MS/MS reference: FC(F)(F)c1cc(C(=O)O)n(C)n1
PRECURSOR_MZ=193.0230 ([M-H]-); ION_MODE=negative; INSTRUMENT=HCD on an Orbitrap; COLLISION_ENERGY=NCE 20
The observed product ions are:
64.006 21 C3N2-
68.995 177 CF3-
79.030 319 C4H3N2-
129.026 78 C5H3F2N2-
149.032 999 C5H4F3N2-
193.022 70 C6H4F3N2O2-
